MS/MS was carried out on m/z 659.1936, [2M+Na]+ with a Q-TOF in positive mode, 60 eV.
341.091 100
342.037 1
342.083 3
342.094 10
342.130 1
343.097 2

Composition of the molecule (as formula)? C16H15FN2O4
Major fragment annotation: 341.091 C16H15FN2NaO4+
